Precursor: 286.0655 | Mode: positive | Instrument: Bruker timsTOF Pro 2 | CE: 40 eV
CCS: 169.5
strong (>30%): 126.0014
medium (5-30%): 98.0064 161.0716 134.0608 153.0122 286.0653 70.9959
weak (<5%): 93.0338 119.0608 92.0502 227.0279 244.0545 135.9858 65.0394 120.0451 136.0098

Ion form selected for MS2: [M+H]+. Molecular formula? C14H11N3O2S. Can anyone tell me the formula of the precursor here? C14H12N3O2S+. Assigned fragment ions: 153.0122 C6H5N2OS+, 134.0608 C8H8NO+, 93.0338 C6H5O+, 92.0502 C6H6N+. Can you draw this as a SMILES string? CC(=O)Nc1ccc(Oc2ncnc3ccsc23)cc1.
